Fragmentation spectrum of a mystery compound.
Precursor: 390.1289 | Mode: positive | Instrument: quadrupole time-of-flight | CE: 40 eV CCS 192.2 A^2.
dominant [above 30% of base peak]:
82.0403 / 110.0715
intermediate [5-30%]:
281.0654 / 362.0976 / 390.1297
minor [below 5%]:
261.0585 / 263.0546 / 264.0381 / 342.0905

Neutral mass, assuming [M+H]+: 390.1289 - 1.0073 = 389.1216 Da.
Of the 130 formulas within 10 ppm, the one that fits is C17H14F3N7O (+1.1 ppm, RDBE 13).
Given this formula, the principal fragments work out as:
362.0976 C15H11F3N7O+, loss of ethylene (C2H4)
281.0654 C12H8F3N4O+, loss of C5H7N3
110.0715 C5H8N3+, loss of C12H7F3N4O
82.0403 C3H4N3+, loss of C14H11F3N4O
Result: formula C17H14F3N7O, SMILES CCn1ncnc1Cn1cnc2c(cnn2-c2cccc(C(F)(F)F)c2)c1=O
